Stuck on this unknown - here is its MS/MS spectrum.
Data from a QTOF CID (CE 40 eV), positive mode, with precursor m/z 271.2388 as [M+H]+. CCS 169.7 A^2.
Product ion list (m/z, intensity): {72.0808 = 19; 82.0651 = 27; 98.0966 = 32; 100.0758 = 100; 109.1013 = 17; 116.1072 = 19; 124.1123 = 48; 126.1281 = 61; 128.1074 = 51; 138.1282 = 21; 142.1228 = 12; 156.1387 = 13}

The [M+H]+ assignment implies a neutral mass of 271.2388 - 1.0073 = 270.2315 Da.
Formula: C15H30N2O2 | error +2.9 ppm | RDBE 2 | only hit within 10 ppm
Assign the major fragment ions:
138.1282 C9H16N+, loss of C6H15NO2
128.1074 C7H14NO+, loss of C8H17NO
126.1281 C8H16N+, loss of C7H15NO2
124.1123 C8H14N+, loss of C7H17NO2
100.0758 C5H10NO+, loss of C10H21NO
98.0966 C6H12N+, loss of C9H19NO2
82.0651 C5H8N+, loss of C10H23NO2
Assign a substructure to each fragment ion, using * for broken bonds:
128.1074 *CC(C)(C)C(=O)NCC
Spectrum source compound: CCNC(=O)C(C)(C)CNC1CC(C)(C)OC1(C)C, C15H30N2O2.
